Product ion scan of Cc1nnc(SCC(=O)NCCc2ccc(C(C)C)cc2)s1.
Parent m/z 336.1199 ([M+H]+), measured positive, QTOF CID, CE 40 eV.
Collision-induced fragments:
69.045:43 97.040:273 101.017:72[C3H5N2S+] 105.070:81[C8H9+] 119.086:67[C9H11+] 144.989:104[C4H5N2S2+] 147.117:301[C11H15+] 172.984:999[C5H5N2OS2+]
